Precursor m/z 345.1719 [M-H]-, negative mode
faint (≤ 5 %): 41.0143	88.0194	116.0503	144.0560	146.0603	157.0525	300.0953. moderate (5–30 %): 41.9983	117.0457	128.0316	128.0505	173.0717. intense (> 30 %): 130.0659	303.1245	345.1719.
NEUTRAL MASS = 346.1794
FORMULA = C21H22N4O
PRECURSOR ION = C21H21N4O-
SMILES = C(=O)(Cc1c[nH]c2ccccc12)NCc1ccc2c(c1)ncn2C(C)C
NAME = 2-(1H-INDOL-3-YL)-N-{[1-(PROPAN-2-YL)-1H-1,3-BENZODIAZOL-5-YL]METHYL}ACETAMIDE
INSTRUMENT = Orbitrap ID-X, MSn scans merged into one pseudo-MS2
COLLISION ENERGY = NCE 20/40/45/60 merged
